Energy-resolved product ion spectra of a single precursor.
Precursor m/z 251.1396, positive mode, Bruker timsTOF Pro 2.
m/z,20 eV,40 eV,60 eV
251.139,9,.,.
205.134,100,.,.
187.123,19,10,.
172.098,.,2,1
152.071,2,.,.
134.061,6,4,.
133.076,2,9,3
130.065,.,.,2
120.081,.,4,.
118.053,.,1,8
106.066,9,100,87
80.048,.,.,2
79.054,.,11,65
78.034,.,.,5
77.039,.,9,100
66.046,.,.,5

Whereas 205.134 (C12H17N2O+) is the most intense fragment under gentle conditions, 77.039 (C6H5+) prevails under harsh ones.
Q: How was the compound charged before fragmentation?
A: [M+H]+
Q: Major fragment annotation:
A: 205.134 C12H17N2O+, 187.123 C12H15N2+, 106.066 C7H8N+, 77.039 C6H5+
Q: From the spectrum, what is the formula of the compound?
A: C13H18N2O3
Q: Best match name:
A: (2R)-2-[(4-ethylpyridin-2-yl)formamido]-3-methylbutanoic acid
Q: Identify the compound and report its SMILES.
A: CCc1ccnc(C(=O)NC(C(=O)O)C(C)C)c1
